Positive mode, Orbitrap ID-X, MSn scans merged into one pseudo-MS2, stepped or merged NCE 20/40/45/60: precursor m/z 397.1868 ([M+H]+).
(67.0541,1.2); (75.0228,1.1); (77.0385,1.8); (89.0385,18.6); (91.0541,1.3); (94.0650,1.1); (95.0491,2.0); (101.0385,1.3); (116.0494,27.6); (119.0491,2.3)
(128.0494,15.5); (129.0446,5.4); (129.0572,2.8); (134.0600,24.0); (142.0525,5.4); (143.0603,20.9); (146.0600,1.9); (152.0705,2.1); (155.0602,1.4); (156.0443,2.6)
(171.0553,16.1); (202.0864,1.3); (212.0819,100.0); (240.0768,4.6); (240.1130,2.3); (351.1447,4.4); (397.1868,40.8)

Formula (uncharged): C21H24N4O4
Substructures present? ester; amide; benzene ring; indole; piperidine
Give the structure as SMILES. CCOC(=O)C1CCCN(C(=O)Cn2ccc3ccc(-c4nnc(C)o4)cc32)C1
Which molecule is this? ETHYL 1-{2-[6-(5-METHYL-1,3,4-OXADIAZOL-2-YL)-1H-INDOL-1-YL]ACETYL}PIPERIDINE-3-CARBOXYLATE
